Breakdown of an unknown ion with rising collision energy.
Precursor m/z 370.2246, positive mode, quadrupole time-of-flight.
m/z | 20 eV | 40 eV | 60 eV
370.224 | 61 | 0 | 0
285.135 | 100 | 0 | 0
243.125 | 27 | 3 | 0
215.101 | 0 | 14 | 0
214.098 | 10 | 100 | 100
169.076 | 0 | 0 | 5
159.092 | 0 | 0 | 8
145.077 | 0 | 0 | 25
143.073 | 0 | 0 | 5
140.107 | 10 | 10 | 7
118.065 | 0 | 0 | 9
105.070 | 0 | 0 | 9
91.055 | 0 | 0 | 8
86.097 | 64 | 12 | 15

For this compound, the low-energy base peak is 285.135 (C15H17N4O2+) and the high-energy base peak is 214.098 (C12H12N3O+).
Ionized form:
[M+H]+
Which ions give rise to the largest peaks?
285.135 C15H17N4O2+, 243.125 C13H15N4O+, 214.098 C12H12N3O+, 140.107 C8H14NO+, 86.097 C5H12N+
What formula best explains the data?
C20H27N5O2
Any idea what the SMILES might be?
Cc1ccc(-n2nc(C)c(C(=O)NCCC(=O)N3CCCCC3)n2)c(C)c1
